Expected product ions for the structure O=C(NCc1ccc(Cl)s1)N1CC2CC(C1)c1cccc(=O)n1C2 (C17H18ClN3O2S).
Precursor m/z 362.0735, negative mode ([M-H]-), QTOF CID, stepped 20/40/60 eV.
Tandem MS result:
strong, above 30% of base peak: 146.061 [C9H8NO-],171.962 [C6H3ClNOS-],189.103 [C11H13N2O-],362.074 [C17H17ClN3O2S-]
medium, 5-30%: 108.045 [C6H6NO-],116.956 [C4H2ClS-],120.044 [C7H6NO-],135.985 [C6H2NOS-],326.097 [C17H16N3O2S-]
weak, below 5%: 80.980 [C4HS-],94.030 [C5H4NO-],131.037,144.045 [C9H6NO-]
Ion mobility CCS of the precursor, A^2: 185.2
